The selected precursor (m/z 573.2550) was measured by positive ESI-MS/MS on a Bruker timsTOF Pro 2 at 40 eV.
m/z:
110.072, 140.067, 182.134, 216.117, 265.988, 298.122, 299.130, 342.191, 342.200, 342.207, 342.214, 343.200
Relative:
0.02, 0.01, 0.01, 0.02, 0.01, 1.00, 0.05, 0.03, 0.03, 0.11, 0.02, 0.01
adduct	[2M+Na]+
formula	C13H19F2NO3
smiles	O=C(NC1CCCC1C(=O)O)C1CCC(F)(F)CC1
name	rac-(1R,2S)-2-(4,4-difluorocyclohexaneamido)cyclopentane-1-carboxylic acid
